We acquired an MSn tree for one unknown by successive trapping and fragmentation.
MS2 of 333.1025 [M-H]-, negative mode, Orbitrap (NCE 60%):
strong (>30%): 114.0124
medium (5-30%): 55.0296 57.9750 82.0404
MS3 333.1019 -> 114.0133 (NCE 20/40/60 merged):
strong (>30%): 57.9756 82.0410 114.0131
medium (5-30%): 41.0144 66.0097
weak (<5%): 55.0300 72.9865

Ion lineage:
C15H17N4O3S- -(C12H13NO3)-> C3H4N3S-
Provide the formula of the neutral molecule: C15H18N4O3S
Which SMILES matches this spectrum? CC(C)OC(=O)c1cccc(NC(=O)CSc2nncn2C)c1
